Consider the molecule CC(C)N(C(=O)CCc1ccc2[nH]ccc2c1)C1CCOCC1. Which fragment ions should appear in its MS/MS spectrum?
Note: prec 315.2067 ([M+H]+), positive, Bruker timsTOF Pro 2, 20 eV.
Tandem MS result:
130.066 38
144.139 64
158.098 3
171.093 2
172.077 44
231.150 8
243.150 6
273.160 3
315.207 100
